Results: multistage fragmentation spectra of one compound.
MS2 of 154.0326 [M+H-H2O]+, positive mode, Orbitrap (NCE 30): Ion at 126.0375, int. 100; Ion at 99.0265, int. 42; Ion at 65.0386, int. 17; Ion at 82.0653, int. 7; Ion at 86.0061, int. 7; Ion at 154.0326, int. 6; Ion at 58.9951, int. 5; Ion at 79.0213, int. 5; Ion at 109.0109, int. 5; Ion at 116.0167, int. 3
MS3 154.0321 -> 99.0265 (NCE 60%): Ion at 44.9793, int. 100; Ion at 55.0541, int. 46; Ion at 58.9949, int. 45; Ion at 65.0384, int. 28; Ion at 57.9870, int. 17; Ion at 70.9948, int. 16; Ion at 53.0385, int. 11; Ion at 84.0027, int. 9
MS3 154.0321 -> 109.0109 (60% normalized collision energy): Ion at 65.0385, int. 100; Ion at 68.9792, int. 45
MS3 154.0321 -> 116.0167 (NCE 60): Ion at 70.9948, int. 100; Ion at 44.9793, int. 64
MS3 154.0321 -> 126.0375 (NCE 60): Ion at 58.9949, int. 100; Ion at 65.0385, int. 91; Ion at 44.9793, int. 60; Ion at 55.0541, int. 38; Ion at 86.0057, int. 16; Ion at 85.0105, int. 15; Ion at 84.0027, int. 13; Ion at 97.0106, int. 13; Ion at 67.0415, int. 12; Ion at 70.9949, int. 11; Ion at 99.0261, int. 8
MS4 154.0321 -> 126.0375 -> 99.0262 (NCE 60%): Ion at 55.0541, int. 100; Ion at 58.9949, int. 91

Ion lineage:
C7H8NOS+ -(C2HNO)-> C5H7S+
C7H8NOS+ -(CH3NO)-> C6H5S+
C7H8NOS+ -(C3H2)-> C4H6NOS+
C7H8NOS+ -(CO)-> C6H8NS+ -(CHN)-> C5H7S+
Q: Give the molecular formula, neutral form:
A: C7H9NO2S
Q: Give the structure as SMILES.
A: CC(C)c1scnc1C(=O)O
